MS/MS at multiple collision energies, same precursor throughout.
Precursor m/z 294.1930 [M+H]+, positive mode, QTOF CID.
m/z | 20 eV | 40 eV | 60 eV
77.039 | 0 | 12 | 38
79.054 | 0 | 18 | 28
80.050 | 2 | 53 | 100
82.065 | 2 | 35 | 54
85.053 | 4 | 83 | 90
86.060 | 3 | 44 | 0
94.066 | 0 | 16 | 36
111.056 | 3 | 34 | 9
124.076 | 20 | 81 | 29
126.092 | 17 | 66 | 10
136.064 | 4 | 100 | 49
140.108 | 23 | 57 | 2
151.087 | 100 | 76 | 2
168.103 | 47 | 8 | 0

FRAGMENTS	168.103 C9H14NO2+, 140.108 C8H14NO+, 136.064 C5H6N5+, 126.092 C7H12NO+, 124.076 C7H10NO+, 94.066 C6H8N+, 86.060 C4H8NO+, 82.065 C5H8N+
FORMULA	C14H23N5O2
SMILES	CNC(C)c1cn(CC(=O)N2CCOCC2C2CC2)nn1
NAME	1-(3-cyclopropylmorpholin-4-yl)-2-{4-[1-(methylamino)ethyl]-1H-1,2,3-triazol-1-yl}ethan-1-one
